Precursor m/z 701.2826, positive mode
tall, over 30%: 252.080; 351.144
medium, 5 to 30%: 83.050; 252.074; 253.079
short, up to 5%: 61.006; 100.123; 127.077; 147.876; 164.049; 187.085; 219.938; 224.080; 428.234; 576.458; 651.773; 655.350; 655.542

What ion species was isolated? [2M+H]+
Formula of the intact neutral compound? C19H18N4O3
Output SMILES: Cn1c(=O)[nH]c2ncc(-c3cccc(C(=O)NC4C5COCC54)c3)cc21
Instrument: Bruker timsTOF Pro 2
Which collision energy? 60 eV
Collision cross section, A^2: 278.0
